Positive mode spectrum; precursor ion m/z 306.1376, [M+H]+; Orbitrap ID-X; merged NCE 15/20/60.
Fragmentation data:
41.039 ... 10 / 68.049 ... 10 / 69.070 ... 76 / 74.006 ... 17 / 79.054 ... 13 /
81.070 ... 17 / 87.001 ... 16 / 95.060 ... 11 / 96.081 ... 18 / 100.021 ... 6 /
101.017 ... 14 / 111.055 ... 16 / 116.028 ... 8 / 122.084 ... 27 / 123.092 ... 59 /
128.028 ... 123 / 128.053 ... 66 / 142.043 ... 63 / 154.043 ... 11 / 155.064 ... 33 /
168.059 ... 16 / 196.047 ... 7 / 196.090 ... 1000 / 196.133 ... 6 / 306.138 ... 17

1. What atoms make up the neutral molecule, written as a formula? C14H19N5OS
2. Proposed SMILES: Cc1ccc(OCC2CCN(c3nc(C)ns3)CC2)nn1
